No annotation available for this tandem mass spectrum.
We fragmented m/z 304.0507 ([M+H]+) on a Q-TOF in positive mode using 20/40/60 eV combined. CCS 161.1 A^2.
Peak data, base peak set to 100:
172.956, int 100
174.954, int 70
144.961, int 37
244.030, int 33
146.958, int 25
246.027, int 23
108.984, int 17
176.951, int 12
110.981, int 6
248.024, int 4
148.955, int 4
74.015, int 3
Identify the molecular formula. C13H15Cl2NO3. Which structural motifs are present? ester, amide, methoxy, benzene ring, aryl chloride. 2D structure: C(NC(=O)c1ccc(Cl)cc1Cl)(C(=O)OC)C(C)C.
